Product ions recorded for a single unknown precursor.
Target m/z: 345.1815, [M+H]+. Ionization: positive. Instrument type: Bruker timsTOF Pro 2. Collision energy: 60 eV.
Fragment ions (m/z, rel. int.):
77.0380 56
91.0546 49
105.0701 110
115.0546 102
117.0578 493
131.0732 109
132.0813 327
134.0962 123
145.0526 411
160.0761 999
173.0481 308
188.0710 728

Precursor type [M+H]+; M(neutral) = 345.1815 - 1.0073 = 344.1742 Da.
With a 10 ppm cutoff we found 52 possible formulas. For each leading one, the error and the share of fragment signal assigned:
C12H24N8O2S -0.2 ppm, 76%
C19H24N2O4 +1.8 ppm, 95%
C9H22F2N8O4 +3.0 ppm, 72%
C13H25N6O3P +4.8 ppm, 76%
C12H21FN8O3 +6.3 ppm, 79%
The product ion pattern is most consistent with C19H24N2O4 (mass error +1.8 ppm, RDBE 9).
Explained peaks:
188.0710 C11H10NO2+, loss of C8H15NO2
173.0481 C10H7NO2+, loss of C9H18NO2
160.0761 C10H10NO+, loss of C9H15NO3
145.0526 C9H7NO+, loss of C10H18NO3
134.0962 C9H12N+, loss of C10H13NO4
132.0813 C9H10N+, loss of C10H15NO4
117.0578 C8H7N+, loss of C11H18NO4
The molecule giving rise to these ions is CC1(C)C(=O)Nc2ccc(C(=O)NC3CCOC34CCOCC4)cc21 (C19H24N2O4).
